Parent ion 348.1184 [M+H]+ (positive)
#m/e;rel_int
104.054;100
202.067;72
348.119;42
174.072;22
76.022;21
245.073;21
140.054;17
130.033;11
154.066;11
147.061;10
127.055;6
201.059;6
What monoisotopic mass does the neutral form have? 347.1104. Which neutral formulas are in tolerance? C17H18FN3O2S (+2.2 ppm), C20H17N3OS (+5.4 ppm), C17H15F2N3O3 (+8.6 ppm); 80 CHNOPSFCl formulas within 10 ppm. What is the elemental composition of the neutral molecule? C17H18FN3O2S. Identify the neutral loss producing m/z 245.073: C4H9NS. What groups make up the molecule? urea; thioether; benzene ring; pyridine; aryl fluoride. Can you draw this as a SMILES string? O=C(NCc1cccnc1Oc1cccc(F)c1)N1CCSCC1. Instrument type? Bruker timsTOF Pro 2. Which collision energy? stepped 20/40/60 eV. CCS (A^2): 183.9.
